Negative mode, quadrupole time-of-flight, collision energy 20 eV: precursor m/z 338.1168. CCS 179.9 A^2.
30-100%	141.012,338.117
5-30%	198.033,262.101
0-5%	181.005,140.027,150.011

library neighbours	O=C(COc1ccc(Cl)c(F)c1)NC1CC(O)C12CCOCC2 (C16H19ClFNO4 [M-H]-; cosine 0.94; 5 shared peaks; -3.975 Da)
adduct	[M-H]-
candidate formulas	C17H22ClNO4 (+1.0 ppm), C11H17N9O2S (+4.4 ppm), C23H17NO2 (-5.5 ppm), C10H16F3N7O3 (-7.7 ppm), C13H18ClN7O2 (+8.9 ppm); 59 CHNOPSFCl formulas within 10 ppm
formula	C17H22ClNO4
smiles	Cc1cc(Cl)ccc1OCC(=O)NC1CC(O)C12CCOCC2
name	2-(4-chloro-2-methylphenoxy)-N-[(1R,3R)-3-hydroxy-7-oxaspiro[3.5]nonan-1-yl]acetamide
